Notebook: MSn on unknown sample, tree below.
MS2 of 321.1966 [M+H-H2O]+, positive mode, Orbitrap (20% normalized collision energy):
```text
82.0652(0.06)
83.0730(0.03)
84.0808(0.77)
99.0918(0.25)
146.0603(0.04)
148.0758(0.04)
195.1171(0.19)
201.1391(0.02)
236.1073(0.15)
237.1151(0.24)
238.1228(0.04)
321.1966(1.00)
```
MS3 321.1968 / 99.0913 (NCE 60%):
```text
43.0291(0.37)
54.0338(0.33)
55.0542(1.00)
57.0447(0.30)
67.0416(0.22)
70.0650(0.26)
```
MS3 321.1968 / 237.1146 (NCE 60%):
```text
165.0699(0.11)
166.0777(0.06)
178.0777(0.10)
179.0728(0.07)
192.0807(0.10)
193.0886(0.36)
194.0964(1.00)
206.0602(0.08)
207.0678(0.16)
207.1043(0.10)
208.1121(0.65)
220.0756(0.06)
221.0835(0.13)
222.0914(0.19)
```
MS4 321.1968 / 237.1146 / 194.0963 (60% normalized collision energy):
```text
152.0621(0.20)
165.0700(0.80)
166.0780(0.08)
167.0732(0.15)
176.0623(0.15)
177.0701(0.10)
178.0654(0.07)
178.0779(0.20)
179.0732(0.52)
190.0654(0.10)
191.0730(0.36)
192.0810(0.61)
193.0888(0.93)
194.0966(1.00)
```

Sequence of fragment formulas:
C21H25N2O+, minus C16H14O gives C5H11N2+
C21H25N2O+, minus C5H10N gives C16H15NO+, minus C2H3O gives C14H12N+
Formula: C21H26N2O2
Class: Benzenoids > Benzene and substituted derivatives > Diphenylmethanes
Smiles: Cc1cccc(C(O)(C(=O)NN2CCCCC2)c2cccc(C)c2)c1
